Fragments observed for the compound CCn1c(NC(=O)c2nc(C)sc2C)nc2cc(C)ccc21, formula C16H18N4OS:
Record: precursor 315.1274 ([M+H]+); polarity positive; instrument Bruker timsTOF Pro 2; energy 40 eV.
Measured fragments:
140.017 100 C6H6NOS+
98.990 15
202.098 14 C11H12N3O+
114.038 11 C5H8NS+
174.067 7 C9H8N3O+
176.119 4 C10H14N3+
184.087 4 C11H10N3+
70.996 3
112.022 3 C5H6NS+
